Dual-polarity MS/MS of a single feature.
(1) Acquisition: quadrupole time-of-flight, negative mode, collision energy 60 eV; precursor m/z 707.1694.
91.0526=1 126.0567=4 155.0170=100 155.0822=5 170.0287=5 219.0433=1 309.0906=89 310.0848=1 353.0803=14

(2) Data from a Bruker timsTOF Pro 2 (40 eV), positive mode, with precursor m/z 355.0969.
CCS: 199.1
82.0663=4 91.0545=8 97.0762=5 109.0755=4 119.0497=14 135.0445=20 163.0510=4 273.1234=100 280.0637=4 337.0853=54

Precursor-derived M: 354.0883 from 707.1694 as [2M-H]-, 354.0896 from 355.0969 as [M+H]+.
Question: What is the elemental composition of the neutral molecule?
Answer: C15H18N2O6S
Question: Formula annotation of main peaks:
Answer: from the [M+H]+ precursor, 337.0853 C15H17N2O5S+; 135.0445 C8H7O2+; 119.0497 C8H7O+; 97.0762 C5H9N2+; 91.0545 C7H7+
Question: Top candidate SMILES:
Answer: C1C2NC(=O)COC2CCN1S(=O)(=O)c1ccc(C(=O)O)c(C)c1
